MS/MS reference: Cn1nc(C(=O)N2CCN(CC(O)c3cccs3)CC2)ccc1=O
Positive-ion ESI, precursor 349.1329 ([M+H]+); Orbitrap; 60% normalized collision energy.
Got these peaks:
+++ 30-100%: 137.0341 [C6H5N2O2+] 155.0446 206.0922 [C10H12N3O2+]
++ 5-30%: 43.0289 53.0383 [C4H5+] 95.0123 97.0103 [C5H5S+] 97.0756 [C5H9N2+] 109.0280 109.0392 [C5H5N2O+] 111.0259 [C6H7S+] 136.0502 [C6H6N3O+] 152.0525 [C8H10NS+] 178.0318 [C9H8NOS+] 180.0765 [C8H10N3O2+] 194.0870 [C10H14N2S+] 244.0537
+ 0-5%: 94.0045 118.0646 288.0799 [C14H14N3O2S+]
